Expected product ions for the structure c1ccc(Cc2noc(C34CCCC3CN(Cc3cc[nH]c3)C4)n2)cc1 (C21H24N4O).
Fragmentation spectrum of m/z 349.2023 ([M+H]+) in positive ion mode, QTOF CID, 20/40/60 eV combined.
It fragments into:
Product m/z	Height	Annotation
349.203	0.137	C21H25N4O+
270.161	1.000	C16H20N3O+
138.092	0.047
110.097	0.360	C7H12N+
93.070	0.027	C7H9+
91.054	0.112	C7H7+
81.070	0.082	C6H9+
80.050	0.661	C5H6N+
79.054	0.022	C6H7+
Ion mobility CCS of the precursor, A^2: 181.8
